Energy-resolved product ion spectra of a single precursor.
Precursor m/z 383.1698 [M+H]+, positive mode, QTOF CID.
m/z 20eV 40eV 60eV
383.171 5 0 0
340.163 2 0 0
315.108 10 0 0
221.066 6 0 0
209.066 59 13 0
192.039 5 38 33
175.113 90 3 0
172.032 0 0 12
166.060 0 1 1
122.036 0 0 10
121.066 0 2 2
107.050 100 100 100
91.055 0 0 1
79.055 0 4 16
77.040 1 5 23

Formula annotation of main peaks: 315.108 C13H14F3N4O2+; 209.066 C6H8F3N4O+; 192.039 C6H5F3N3O+. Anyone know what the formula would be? C18H21F3N4O2. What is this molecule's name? 1-{[2-(cyclopentyloxy)phenyl]methyl}-3-[1-(2,2,2-trifluoroethyl)-1H-pyrazol-3-yl]urea. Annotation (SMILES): O=C(NCc1ccccc1OC1CCCC1)Nc1ccn(CC(F)(F)F)n1.
